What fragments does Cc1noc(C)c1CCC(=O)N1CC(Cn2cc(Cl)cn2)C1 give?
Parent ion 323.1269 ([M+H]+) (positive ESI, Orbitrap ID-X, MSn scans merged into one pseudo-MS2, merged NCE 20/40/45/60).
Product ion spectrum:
| m/z | rel. int. |
|---|---|
| 323.1268 | 100 |
| 221.1286 | 8 |
| 173.0476 | 51 |
| 155.0369 | 17 |
| 152.0705 | 7 |
| 141.0212 | 3 |
| 115.0056 | 15 |
| 110.0598 | 31 |
| 103.0055 | 4 |
| 82.0649 | 3 |
| 70.0649 | 4 |
| 69.0333 | 3 |
| 68.0492 | 23 |
| 52.0181 | 5 |
| 43.0178 | 9 |
| 42.0338 | 3 |
